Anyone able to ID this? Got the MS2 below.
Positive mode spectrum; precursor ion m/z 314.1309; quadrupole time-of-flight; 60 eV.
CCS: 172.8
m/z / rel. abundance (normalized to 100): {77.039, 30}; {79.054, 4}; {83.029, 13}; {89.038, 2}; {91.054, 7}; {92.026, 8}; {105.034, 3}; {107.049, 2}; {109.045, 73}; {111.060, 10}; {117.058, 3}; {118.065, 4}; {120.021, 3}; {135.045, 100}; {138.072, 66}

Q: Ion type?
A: [M+H]+
Q: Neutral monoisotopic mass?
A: 313.1227
Q: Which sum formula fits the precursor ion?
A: C17H17FN3O2+
Q: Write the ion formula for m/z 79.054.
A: C6H7+
Q: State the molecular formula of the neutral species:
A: C17H16FN3O2
Q: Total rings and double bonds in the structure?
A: 11
Q: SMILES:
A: COc1ccccc1-c1nnc(CNc2cccc(F)c2C)o1
